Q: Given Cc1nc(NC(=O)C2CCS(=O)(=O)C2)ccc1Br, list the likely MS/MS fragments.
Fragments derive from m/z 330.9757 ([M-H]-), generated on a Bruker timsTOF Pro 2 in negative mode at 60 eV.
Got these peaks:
63.9624	23	O2S-
64.9700	6	HO2S-
78.9189	100	Br-
90.9851	29	C2H3O2S-
